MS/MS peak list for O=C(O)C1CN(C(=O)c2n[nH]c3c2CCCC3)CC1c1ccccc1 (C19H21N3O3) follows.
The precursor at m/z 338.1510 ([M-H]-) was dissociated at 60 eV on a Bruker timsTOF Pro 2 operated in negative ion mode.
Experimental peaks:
115.0560 (14)
117.0713 (100)
121.0773 (14)
146.0724 (4)
176.0830 (14)
Collision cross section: 187.4
